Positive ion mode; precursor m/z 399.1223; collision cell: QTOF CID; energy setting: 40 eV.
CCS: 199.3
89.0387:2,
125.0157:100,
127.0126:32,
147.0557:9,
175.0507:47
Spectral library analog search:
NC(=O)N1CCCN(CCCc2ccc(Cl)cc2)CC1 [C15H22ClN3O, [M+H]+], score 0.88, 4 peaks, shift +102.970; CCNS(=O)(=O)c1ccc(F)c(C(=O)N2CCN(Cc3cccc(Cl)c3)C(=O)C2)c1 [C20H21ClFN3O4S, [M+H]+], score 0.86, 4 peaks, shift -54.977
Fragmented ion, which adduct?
[M+H]+
Candidate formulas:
C12H21Cl2FN8O2 (+0.4 ppm), C20H19ClN4O3 (+1.1 ppm), C11H20F2N8O2S2 (+7.9 ppm); 186 CHNOPSFCl formulas within 10 ppm
Elemental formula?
C20H19ClN4O3
Are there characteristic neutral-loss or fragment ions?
125.0157 = chlorobenzyl
What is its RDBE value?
13
What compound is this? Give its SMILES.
Cn1c(=O)[nH]c2ccc(C(=O)N3CCN(Cc4ccc(Cl)cc4)C(=O)C3)cc21
Library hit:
6-{4-[(4-chlorophenyl)methyl]-3-oxopiperazine-1-carbonyl}-1-methyl-2,3-dihydro-1H-1,3-benzodiazol-2-one
